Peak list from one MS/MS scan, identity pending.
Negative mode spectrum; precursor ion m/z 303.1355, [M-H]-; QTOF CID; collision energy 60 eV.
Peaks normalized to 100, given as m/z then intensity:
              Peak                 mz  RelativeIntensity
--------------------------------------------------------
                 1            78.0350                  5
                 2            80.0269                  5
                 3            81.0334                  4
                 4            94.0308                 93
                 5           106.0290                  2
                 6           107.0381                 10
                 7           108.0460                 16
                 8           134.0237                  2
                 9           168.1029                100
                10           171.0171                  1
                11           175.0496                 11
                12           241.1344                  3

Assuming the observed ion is [M-H]-, M is 303.1355 + 1.0073 = 304.1428 Da.
Filtering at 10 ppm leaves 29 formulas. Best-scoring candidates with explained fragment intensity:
C16H20N2O4 +1.5 ppm, 100%
C10H21N6O3P +4.9 ppm, 100%
C14H17FN6O -6.6 ppm, 100%
C9H17FN8O3 +6.6 ppm, 100%
C14H19F3N2O2 +9.6 ppm, 100%
Parsimony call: C16H20N2O4 (+1.5 ppm, RDBE 8) beats C10H21N6O3P, which covers the fragments equally but needs more heteroatom kinds.
Main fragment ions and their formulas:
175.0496 C9H7N2O2-, loss of C7H12O2
168.1029 C9H14NO2-, loss of C7H5NO2
108.0460 C6H6NO-, loss of C10H13NO3
107.0381 C6H5NO-, loss of C10H14NO3
94.0308 C5H4NO-, loss of C11H15NO3
81.0334 C5H5O-, loss of C11H14N2O3
80.0269 C5H4O-, loss of C11H15N2O3
78.0350 C5H4N-, loss of C11H15NO4
Here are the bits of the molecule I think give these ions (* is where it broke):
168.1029 *N1C(C(=O)O)CC2CCCCC21
108.0460 *Cn1ccccc1=O
107.0381 *Cn1ccccc1=O
94.0308 *n1ccccc1=O
ID: C1CCCC2CC(C(=O)O)N(C(=O)Cn3ccccc3=O)C12  FORMULA: C16H20N2O4
